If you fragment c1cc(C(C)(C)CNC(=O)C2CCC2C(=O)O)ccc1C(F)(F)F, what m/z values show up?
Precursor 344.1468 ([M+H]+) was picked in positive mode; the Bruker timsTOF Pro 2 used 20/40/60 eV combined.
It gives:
- MINOR (up to 5%): 80.050 [C5H6N+]; 99.044 [C5H7O2+]; 127.039 [C6H7O3+]; 133.045; 153.051 [C9H7F2+]; 158.097 [C11H12N+]; 201.089 [C11H12F3+]; 218.115 [C11H15F3N+]; 344.147 [C17H21F3NO3+]
- INTERMEDIATE (5 to 30%): 98.060 [C5H8NO+]; 109.045 [C7H6F+]; 126.055 [C6H8NO2+]; 173.058 [C9H8F3+]; 298.142 [C16H19F3NO+]; 306.130 [C17H18F2NO2+]
- DOMINANT (over 30%): 159.042; 326.137 [C17H19F3NO2+]
CCS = 176.2
